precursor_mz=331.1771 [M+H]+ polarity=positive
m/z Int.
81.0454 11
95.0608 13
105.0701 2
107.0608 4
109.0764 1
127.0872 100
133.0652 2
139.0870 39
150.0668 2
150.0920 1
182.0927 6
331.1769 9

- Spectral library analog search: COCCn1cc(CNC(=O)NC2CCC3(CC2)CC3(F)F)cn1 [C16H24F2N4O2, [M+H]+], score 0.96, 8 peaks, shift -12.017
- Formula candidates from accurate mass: C17H22N4O3 (+1.9 ppm), C14H28F2O4S (+6.6 ppm), C10H27FN6OS2 (+8.0 ppm); 38 CHNOPSFCl formulas within 10 ppm
- Formula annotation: C17H22N4O3
- Which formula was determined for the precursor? C17H23N4O3+
- Fragment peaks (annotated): 182.0927 C8H12N3O2+, 139.0870 C7H11N2O+, 127.0872 C6H11N2O+, 107.0608 C6H7N2+, 95.0608 C5H7N2+, 81.0454 C4H5N2+
- Annotated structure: C1Oc2ccccc2CC1NC(=O)NCc1cnn(CCOC)c1
- Library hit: 1-(3,4-dihydro-2H-1-benzopyran-3-yl)-3-{[1-(2-methoxyethyl)-1H-pyrazol-4-yl]methyl}urea
- MS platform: Bruker timsTOF Pro 2
- Energy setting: stepped 20/40/60 eV
- Collision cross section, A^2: 186.2
